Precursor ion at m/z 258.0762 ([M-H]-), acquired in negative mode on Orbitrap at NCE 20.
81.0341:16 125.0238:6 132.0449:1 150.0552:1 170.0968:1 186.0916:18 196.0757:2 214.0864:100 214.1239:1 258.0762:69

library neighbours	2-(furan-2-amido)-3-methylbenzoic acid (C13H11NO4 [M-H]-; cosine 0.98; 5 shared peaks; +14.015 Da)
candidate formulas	C8H14N5O3P (+0.2 ppm), C14H13NO4 (-3.8 ppm), C6H15ClFN5O3 (-4.9 ppm); 11 CHNOPSFCl formulas within 5 ppm
formula	C14H13NO4
fragments	214.0864 C13H12NO2-; 186.0916 C12H12NO-; 81.0341 C5H5O-
rdbe	9
smiles	Cc1cccc(C(=O)O)c1NC(=O)c1ccoc1C
